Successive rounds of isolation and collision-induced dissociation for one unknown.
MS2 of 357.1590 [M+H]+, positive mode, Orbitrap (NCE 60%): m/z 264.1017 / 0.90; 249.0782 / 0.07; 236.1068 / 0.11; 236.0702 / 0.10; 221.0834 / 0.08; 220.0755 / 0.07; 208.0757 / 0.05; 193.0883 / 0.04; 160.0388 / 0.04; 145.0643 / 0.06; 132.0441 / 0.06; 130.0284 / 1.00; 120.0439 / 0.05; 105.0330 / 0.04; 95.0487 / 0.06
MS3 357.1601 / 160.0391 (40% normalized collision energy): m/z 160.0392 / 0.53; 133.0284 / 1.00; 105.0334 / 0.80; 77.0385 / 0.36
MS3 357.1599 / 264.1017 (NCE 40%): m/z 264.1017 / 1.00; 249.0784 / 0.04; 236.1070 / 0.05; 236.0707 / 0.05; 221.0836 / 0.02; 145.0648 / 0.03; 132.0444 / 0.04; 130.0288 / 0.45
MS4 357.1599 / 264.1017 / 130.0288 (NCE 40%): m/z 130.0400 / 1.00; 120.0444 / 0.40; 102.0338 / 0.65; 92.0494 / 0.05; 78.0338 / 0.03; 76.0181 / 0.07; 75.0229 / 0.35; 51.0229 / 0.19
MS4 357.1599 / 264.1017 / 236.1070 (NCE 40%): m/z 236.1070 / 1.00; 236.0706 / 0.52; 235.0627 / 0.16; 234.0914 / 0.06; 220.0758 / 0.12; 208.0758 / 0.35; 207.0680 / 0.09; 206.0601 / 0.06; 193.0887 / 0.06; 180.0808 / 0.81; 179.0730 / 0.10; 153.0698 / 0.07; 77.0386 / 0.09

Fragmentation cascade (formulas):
C23H21N2O2+, minus C6H7N gives C17H14NO2+, minus C9H10O gives C8H4NO+
C23H21N2O2+, minus C6H7N gives C17H14NO2+, minus CO gives C16H14NO+
FORMULA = C23H20N2O2
SMILES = CC1Cc2cc(C3Nc4ccccc4C(=O)N3c3ccccc3)ccc2O1
NAME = 2-(2-methyl-2,3-dihydro-1-benzofuran-5-yl)-3-phenyl-2,3-dihydro-4(1H)-quinazolinone
